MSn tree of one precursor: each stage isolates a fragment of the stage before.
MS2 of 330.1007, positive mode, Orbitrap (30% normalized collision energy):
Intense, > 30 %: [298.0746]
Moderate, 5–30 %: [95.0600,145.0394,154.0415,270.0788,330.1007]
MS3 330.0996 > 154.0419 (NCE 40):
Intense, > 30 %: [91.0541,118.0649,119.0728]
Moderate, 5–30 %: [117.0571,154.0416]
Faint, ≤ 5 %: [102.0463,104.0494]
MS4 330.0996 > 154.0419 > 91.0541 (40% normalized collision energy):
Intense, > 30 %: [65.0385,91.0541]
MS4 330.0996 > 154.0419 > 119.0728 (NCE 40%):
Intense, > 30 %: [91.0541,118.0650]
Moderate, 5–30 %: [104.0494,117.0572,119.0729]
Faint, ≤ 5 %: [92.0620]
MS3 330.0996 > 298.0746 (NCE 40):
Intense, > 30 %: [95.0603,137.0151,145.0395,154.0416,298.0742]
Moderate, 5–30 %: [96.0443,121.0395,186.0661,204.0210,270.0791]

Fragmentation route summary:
C17H17ClN3O2+ -(C9H8N2O2)-> C8H9ClN+ -(CH2ClN)-> C7H7+
C17H17ClN3O2+ -(C9H8N2O2)-> C8H9ClN+ -(Cl)-> C8H9N+
C17H17ClN3O2+ -(CH4O)-> C16H13ClN3O+
1. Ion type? [M+H]+
2. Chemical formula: C17H16ClN3O2
3. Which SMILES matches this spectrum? COC(CNc1cc(=O)n2ccccc2n1)c1ccccc1Cl
